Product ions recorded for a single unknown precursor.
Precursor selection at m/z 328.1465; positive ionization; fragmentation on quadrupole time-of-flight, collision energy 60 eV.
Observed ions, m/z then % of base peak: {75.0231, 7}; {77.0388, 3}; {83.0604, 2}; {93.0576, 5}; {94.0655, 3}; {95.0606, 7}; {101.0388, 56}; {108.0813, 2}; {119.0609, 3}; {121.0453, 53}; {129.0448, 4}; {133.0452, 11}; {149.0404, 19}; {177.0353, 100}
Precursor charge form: [M+H]+. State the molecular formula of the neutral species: C18H18FN3O2. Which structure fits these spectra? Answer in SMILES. Cc1c(C(=O)N2CCCC2c2cnn(C)c2)oc2c(F)cccc12. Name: 4-[1-(7-fluoro-3-methyl-1-benzofuran-2-carbonyl)pyrrolidin-2-yl]-1-methyl-1H-pyrazole.
